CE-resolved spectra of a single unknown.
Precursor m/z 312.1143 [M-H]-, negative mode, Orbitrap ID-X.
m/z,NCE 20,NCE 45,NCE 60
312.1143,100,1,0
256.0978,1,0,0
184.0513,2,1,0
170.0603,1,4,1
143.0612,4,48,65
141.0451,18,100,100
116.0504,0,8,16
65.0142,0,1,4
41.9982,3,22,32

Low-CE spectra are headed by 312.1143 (C20H14N3O-); high-CE spectra are headed by 141.0451 (C9H5N2-).
Question: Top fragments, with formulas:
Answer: 143.0612 C9H7N2-; 141.0451 C9H5N2-; 116.0504 C8H6N-; 41.9982 CNO-
Question: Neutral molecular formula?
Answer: C20H15N3O
Question: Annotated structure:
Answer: O=C(NN=Cc1c[nH]c2ccccc12)c1cccc2ccccc12
